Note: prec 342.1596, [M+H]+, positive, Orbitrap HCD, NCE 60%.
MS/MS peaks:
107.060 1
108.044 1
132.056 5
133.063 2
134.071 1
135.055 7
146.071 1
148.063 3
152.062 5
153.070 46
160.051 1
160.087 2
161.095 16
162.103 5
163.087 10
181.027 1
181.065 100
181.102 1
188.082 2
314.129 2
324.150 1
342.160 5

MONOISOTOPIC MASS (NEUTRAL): 341.1528
Formula, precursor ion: C22H20N3O+
Formula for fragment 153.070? C12H9+
MolecularFormula: C22H19N3O
Rings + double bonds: 15
Structure, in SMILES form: CCn1cnc2cc(NC(=O)c3ccccc3-c3ccccc3)ccc21
Identify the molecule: N-(1-ethylbenzimidazol-5-yl)-2-phenylbenzamide
